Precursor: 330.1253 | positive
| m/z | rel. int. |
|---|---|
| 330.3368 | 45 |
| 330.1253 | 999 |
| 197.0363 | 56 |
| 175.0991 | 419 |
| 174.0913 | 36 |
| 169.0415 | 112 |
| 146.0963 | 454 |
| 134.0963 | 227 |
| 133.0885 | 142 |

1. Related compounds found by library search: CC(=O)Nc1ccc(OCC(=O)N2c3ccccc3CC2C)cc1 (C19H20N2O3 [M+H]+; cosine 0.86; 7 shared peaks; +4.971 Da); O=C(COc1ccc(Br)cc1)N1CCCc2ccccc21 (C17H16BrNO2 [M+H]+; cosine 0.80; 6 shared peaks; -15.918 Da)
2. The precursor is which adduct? [M+H]+
3. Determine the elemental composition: C19H20ClNO2
4. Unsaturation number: 10
5. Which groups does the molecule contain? amide; benzene ring; aryl chloride
6. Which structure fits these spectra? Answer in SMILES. Cc1cc(OCC(=O)N2c3ccccc3CC2C)cc(C)c1Cl
7. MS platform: Orbitrap ID-X
8. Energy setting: NCE 20%
